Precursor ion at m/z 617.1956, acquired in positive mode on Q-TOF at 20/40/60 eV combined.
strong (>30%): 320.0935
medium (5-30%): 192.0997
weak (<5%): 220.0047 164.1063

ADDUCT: [2M+Na]+
NEUTRAL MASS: 297.1035
FORMULA: C14H19NO4S
GROUPS: carboxylic acid, amide, thiophene
SMILES: c1cscc1C(=O)NC1(C(=O)O)CC(OCC)C1(C)C
NAME: 3-ethoxy-2,2-dimethyl-1-(thiophene-3-amido)cyclobutane-1-carboxylic acid
